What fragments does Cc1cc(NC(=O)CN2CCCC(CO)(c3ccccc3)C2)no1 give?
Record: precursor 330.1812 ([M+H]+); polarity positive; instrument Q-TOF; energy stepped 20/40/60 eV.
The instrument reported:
STRONG [over 30%]: [330.182 [C18H24N3O3+], 204.139 [C13H18NO+]]
MEDIUM [5 to 30%]: [186.129 [C13H16N+], 91.054 [C7H7+], 312.171 [C18H22N3O2+], 214.123 [C14H16NO+], 96.081 [C6H10N+], 94.065 [C6H8N+]]
WEAK [up to 5%]: [95.073 [C6H9N+], 128.062 [C10H8+], 111.056 [C5H7N2O+], 98.097 [C6H12N+]]
Ion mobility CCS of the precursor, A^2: 178.8
